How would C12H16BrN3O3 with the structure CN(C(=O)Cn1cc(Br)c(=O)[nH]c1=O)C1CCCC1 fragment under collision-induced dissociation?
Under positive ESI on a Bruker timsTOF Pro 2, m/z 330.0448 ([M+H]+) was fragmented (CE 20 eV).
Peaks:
30-100%: 100.1125 / 230.9403 / 202.9460. 5-30%: 261.9821 / 330.0445. 0-5%: 159.9403.
